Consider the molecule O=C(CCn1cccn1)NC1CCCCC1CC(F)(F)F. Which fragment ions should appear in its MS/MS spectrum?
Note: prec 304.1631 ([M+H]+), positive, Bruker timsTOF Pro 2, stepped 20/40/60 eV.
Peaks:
strong (>30%): 304.1641 [C14H21F3N3O+] 236.1268 [C11H17F3NO+] 123.0561 [C6H7N2O+]
medium (5-30%): 72.0454 [C3H6NO+] 69.0456 [C3H5N2+]
weak (<5%): 165.0893 [C8H12F3+] 145.0830 [C8H11F2+] 125.0767 [C8H10F+] 97.0453 [C6H6F+] 81.0707 [C6H9+]
